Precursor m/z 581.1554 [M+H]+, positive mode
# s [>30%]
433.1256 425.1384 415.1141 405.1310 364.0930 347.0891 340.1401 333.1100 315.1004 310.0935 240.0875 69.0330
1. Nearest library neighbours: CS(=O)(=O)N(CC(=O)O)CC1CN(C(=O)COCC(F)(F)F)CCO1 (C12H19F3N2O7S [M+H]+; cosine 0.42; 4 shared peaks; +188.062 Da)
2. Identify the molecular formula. C23H26FN6O9P
3. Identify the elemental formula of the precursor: C23H27FN6O9P+
4. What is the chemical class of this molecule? Benzenoids > Benzene and substituted derivatives > Aniline and substituted anilines
5. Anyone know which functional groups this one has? lactam, methoxy, aniline nitrogen, phosphate, benzene ring, pyridine, pyrimidine
6. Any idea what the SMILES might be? COc1cc(Nc2ncc(F)c(Nc3ccc4c(n3)N(COP(=O)(O)O)C(=O)C(C)(C)O4)n2)cc(OC)c1OC
7. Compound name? Fostamatinib
8. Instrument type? Orbitrap ID-X
9. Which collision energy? 60% (normalized)
